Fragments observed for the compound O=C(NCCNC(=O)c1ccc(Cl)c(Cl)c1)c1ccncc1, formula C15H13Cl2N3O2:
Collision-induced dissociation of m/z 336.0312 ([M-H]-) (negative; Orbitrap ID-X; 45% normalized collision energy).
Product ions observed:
intense, 30-100%: 41.9981 [CNO-]	121.0401 [C6H5N2O-] | moderate, 5-30%: 187.9667 [C7H4Cl2NO-]
